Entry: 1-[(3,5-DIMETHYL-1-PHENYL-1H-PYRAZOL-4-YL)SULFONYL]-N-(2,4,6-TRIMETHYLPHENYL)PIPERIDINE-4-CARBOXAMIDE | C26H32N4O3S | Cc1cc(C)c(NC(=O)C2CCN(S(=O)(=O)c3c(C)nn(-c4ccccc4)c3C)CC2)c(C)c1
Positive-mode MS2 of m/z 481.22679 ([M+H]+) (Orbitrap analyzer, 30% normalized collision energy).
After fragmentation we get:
(82.06495,18) (C5H8N+)
(134.09633,6) (C9H12N+)
(173.10731,14) (C11H13N2+)
(229.16986,10) (C15H21N2+)
(235.05350,100) (C11H11N2O2S+)
(309.12659,37) (C15H21N2O3S+)
(318.12680,44) (C16H20N3O2S+)
(346.12125,26) (C17H20N3O3S+)
